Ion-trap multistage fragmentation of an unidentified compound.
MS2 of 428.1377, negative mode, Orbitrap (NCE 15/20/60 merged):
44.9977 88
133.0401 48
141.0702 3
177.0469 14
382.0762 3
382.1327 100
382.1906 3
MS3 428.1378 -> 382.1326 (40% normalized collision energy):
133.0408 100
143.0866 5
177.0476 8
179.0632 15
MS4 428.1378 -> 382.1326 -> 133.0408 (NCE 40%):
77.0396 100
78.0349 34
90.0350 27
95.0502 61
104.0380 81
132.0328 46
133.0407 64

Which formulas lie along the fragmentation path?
C22H23ClN3O4- -(CH2O2)-> C21H21ClN3O2- -(C14H16ClNO)-> C7H5N2O-
Adduct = [M+HCOO]-
Formula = C21H22ClN3O2
Smiles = O=C(NCCn1cc(-c2ccco2)cn1)C1(c2ccc(Cl)cc2)CCCC1
